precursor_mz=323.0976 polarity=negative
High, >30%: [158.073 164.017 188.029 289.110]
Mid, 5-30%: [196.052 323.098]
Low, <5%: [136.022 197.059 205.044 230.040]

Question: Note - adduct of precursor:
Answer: [M-H]-
Question: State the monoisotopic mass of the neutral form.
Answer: 324.1045
Question: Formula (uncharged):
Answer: C17H16N4OS
Question: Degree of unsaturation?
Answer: 12
Question: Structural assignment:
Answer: Nc1nc(CSCC(=O)Nc2ccccc2)nc2ccccc12
Question: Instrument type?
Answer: Bruker timsTOF Pro 2
Question: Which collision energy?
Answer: 20 eV
Question: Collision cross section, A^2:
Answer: 175.6
